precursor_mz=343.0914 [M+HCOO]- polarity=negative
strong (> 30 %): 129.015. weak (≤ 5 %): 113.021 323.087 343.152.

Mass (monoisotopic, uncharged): 298.0929. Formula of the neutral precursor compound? C14H13F3N2O2. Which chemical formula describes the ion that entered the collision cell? C15H14F3N2O4-. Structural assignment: OC(CNc1ccc(F)cn1)COc1ccc(F)c(F)c1. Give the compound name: 1-(3,4-difluorophenoxy)-3-[(5-fluoropyridin-2-yl)amino]propan-2-ol. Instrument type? Bruker timsTOF Pro 2. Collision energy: 20 eV. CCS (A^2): 173.6.
